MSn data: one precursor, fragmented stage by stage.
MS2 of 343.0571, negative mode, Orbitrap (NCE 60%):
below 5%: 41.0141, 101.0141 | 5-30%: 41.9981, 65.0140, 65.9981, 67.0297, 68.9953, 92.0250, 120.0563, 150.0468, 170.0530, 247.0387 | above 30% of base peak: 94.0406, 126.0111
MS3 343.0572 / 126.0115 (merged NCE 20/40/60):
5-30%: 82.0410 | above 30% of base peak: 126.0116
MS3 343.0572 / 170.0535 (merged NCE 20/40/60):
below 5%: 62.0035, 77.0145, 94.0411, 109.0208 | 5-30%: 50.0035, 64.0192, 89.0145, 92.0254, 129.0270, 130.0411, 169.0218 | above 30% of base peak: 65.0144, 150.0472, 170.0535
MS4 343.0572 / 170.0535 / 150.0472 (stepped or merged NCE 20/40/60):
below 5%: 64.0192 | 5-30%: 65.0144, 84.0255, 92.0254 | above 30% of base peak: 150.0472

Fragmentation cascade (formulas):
C14H11ClF3N4O-, minus C8H6F3N3O gives C6H5ClN-
C14H11ClF3N4O-, minus C7H5ClFNO gives C7H6F2N3-, minus FH gives C7H5FN3-
Precursor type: [M-H]-. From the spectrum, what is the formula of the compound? C14H12ClF3N4O. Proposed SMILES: O=C(Nc1ccc(Cl)cc1)c1cnn2c1NCCC2C(F)(F)F.
